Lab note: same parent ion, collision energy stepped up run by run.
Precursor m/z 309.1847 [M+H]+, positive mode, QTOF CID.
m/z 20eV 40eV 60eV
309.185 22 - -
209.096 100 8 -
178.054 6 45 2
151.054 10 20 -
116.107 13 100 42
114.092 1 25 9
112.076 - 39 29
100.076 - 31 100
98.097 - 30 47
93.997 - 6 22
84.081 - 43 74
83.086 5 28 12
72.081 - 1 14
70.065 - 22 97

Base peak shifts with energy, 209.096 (C7H17N2O3S+) first, then 100.076 (C5H10NO+) at the top of the ramp.
Annotate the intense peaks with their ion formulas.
209.096 C7H17N2O3S+; 178.054 C6H12NO3S+; 116.107 C6H14NO+; 114.092 C6H12NO+; 112.076 C6H10NO+; 100.076 C5H10NO+; 98.097 C6H12N+; 93.997 CH4NO2S+
Formula:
C13H28N2O4S
Can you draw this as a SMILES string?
CC1CN(S(=O)(=O)N(C)C(CO)C(C)(C)C)C(C)CO1
